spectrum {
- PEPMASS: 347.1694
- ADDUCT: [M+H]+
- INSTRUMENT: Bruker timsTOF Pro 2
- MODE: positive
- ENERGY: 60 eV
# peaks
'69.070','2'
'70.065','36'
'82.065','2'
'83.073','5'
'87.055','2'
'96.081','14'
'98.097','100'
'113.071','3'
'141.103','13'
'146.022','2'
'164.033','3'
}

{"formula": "C15H21F3N4O2", "smiles": "CN1CCC(NC(=O)NCCOc2ccc(C(F)(F)F)cn2)CC1", "name": "3-(1-methylpiperidin-4-yl)-1-(2-{[5-(trifluoromethyl)pyridin-2-yl]oxy}ethyl)urea"}
